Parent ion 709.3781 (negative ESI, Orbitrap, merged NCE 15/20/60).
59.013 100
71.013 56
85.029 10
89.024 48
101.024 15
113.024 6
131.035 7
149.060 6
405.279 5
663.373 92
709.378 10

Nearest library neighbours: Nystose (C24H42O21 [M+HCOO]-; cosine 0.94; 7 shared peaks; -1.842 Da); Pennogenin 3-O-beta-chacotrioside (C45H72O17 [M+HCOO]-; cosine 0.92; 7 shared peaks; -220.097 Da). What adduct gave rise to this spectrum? [M+HCOO]-. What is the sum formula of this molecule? C36H56O11. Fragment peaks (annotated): 663.373 C36H55O11-; 101.024 C4H5O3-; 89.024 C3H5O3-; 71.013 C3H3O2-; 59.013 C2H3O2-. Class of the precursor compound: Triterpenoids. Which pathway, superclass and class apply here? Terpenoids > Triterpenoids > Oleanane triterpenoids. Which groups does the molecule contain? carboxylic acid; ester; alcohol; methoxy; glycoside. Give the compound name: Esculentoside B. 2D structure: COC(=O)C1(C)CCC2(C(=O)O)CCC3(C)C(=CCC4C5(C)CC(O)C(OC6OCC(O)C(O)C6O)C(C)(CO)C5CCC43C)C2C1. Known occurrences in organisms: Phytolacca americana, Phytolacca acinosa and 3 more.
